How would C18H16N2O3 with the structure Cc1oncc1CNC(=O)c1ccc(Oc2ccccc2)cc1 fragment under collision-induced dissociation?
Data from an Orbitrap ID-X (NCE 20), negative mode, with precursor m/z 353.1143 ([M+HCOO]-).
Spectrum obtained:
[41.9980, 4] = CNO-; [44.9976, 89]; [82.0291, 66]; [94.0290, 7]; [212.0704, 100]; [307.1074, 17] = C18H15N2O3-
